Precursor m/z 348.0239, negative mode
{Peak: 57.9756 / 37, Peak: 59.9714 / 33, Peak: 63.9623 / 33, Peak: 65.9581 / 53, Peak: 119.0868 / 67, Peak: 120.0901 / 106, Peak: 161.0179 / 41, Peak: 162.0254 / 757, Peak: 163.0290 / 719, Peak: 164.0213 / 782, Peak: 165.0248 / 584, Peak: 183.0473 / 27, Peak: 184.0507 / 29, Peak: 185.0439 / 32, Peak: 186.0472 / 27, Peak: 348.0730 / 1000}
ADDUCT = [M+Cl]-
FORMULA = C12H9F6NO2
PRECURSOR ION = C12H9ClF6NO2-
RDBE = 6
SMILES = C1(=O)NC(C)C(c2cc(C(F)(F)F)cc(C(F)(F)F)c2)O1
INSTRUMENT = Orbitrap ID-X, MSn scans merged into one pseudo-MS2
COLLISION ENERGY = stepped or merged NCE 20/40/45/60
